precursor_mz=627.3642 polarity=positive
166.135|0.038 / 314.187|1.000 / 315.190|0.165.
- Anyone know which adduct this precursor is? [2M+H]+
- Molecule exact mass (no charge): 313.1790
- Formula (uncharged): C18H23N3O2
- Give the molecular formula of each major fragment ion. 314.187 C18H24N3O2+, 166.135 C9H16N3+
- Which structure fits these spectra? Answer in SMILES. CCc1ccc(C(=O)N2CCC(Cn3cccn3)CC2)c(O)c1
- Instrument: Bruker timsTOF Pro 2
- Which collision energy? 20 eV
- Collision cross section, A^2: 244.9
